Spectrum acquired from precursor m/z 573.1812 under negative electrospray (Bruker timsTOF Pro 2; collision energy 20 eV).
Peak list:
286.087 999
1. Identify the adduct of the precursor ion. [2M-H]-
2. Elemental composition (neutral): C11H17N3O4S
